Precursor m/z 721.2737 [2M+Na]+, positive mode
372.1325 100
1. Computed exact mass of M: 349.1426
2. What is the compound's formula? C20H19N3O3
3. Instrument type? Bruker timsTOF Pro 2
4. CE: 40 eV
5. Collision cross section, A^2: 263.8
